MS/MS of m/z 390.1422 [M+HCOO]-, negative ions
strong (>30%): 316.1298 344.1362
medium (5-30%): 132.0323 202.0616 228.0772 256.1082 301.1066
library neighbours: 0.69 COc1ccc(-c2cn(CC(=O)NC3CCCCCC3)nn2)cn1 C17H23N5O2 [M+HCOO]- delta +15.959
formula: C16H19N5O4
precursor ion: C17H20N5O6-
fragments: 344.1362 C16H18N5O4-
neutral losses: CH2O2 (formic acid from the adduct) to 344.1362
groups: carboxylic acid; amide; methoxy; benzene ring
smiles: N(C(=O)c1ccc(OC)c(-n2cnnn2)c1)C1CCC(C(=O)O)CC1
instrument: Orbitrap ID-X
collision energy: NCE 15/20/60 merged
